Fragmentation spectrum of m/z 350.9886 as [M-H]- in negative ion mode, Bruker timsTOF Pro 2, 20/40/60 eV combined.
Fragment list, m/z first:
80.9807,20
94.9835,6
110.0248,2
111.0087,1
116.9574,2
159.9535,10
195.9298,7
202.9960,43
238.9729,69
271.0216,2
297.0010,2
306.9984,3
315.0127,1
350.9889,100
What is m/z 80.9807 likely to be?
C4HS-
Neutral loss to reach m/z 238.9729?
C5H4O3
Composition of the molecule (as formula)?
C11H13ClN2O5S2
Contained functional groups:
carboxylic acid, lactam, sulfonamide, thiophene, aryl chloride
Structure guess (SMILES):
O=S(=O)(NCCN1CC(C(=O)O)CC1=O)c1ccc(Cl)s1
